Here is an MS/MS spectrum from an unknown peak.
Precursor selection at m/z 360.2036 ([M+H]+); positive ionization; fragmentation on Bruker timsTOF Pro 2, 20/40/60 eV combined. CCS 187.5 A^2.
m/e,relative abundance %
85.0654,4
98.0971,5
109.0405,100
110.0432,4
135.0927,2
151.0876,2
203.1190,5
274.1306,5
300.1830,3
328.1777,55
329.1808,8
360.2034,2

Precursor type [M+H]+; M(neutral) = 360.2036 - 1.0073 = 359.1963 Da.
My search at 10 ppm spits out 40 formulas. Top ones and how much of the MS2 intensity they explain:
C18H25N5O3 +1.6 ppm, 100%
C13H26ClN9O +4.0 ppm, 98%
C12H26N9O2P +4.5 ppm, 98%
C11H30N5O6P +8.2 ppm, 98%
C13H23F2N9O -8.5 ppm, 98%
Parsimony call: C18H25N5O3 (+1.6 ppm, RDBE 9) beats C13H26ClN9O, which covers the fragments equally but needs more heteroatom kinds.
Major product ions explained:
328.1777 C17H22N5O2+, loss of methanol (CH4O)
274.1306 C13H16N5O2+, loss of C5H10O
109.0405 C5H5N2O+, loss of C13H21N3O2
98.0971 C6H12N+, loss of C12H14N4O3
85.0654 C5H9O+, loss of C13H17N5O2
Fragment-to-structure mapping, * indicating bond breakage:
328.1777 *C(C(=O)N1CCCCCC1c1noc(-c2cnn(C)c2)n1)C1CC1
274.1306 *C(=O)N1CCCCCC1c1noc(-c2cnn(C)c2)n1
98.0971 *C1CCCCCN1*
85.0654 *C(OC)C1CC1
The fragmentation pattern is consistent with COC(C(=O)N1CCCCCC1c1noc(-c2cnn(C)c2)n1)C1CC1, formula C18H25N5O3.
